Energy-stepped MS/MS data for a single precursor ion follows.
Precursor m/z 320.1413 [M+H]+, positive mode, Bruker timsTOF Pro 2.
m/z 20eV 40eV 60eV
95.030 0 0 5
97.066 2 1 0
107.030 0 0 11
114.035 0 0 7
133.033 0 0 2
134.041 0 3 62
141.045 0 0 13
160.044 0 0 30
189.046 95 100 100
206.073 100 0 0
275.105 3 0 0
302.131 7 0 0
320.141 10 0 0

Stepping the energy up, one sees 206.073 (C10H9FN3O+) lose its lead to 189.046 (C10H6FN2O+).
Assign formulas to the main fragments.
206.073 C10H9FN3O+, 189.046 C10H6FN2O+, 160.044 C9H5FN2+
Molecular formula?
C16H18FN3O3
Structure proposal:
O=C(NC1(CO)CCOCC1)c1ccn(-c2cccc(F)c2)n1
